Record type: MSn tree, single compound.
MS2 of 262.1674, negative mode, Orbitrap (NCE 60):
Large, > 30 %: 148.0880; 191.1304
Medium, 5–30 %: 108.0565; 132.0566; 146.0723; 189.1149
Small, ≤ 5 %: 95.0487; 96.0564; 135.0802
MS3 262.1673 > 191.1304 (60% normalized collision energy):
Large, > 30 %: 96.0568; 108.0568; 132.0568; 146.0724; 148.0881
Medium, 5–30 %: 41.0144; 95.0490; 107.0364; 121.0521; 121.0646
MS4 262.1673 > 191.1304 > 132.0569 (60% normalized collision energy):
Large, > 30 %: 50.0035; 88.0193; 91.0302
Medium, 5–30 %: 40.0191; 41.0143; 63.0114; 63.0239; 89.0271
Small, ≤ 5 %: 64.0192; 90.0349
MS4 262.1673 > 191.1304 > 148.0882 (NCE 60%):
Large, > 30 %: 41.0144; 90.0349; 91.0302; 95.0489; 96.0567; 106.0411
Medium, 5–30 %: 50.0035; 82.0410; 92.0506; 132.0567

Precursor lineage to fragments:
C13H20N5O- -(C3H5NO)-> C10H15N4- -(C3H9N)-> C7H6N3-
C13H20N5O- -(C3H5NO)-> C10H15N4- -(C2H5N)-> C8H10N3-
Q: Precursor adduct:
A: [M-H]-
Q: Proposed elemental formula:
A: C13H21N5O
Q: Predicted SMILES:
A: CCNC(=O)N1CC(c2n[nH]c(C)n2)C(C2CC2)C1
